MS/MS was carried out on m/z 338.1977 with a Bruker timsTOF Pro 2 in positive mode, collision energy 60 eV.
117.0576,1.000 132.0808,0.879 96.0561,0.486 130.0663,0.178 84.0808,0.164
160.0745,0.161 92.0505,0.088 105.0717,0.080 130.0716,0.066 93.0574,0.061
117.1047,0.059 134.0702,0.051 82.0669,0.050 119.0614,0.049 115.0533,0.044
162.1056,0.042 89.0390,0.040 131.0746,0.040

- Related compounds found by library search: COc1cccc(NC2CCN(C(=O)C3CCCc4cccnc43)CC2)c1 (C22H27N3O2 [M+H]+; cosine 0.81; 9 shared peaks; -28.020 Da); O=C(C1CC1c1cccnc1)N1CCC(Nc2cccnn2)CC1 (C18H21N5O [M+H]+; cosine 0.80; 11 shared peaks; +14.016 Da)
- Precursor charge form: [M+H]+
- Exact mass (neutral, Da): 337.1903
- Possible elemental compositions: C19H23N5O (+0.5 ppm), C16H29F2NO2S (+5.1 ppm), C19H28FNOS (+8.5 ppm); 23 CHNOPSFCl formulas within 10 ppm
- Assigned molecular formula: C19H23N5O
- Assign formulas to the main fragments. 132.0808 C9H10N+, 117.0576 C8H7N+, 96.0561 C4H6N3+
- Characteristic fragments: 84.0808 = tetrahydropyridinium (piperidine type)
- What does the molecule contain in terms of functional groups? amide, pyridine, piperidine
- Structure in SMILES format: O=C(C1CCCc2cccnc21)N1CCC(Nc2cccnn2)CC1
- Which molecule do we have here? N-[1-(5,6,7,8-tetrahydroquinoline-8-carbonyl)piperidin-4-yl]pyridazin-3-amine
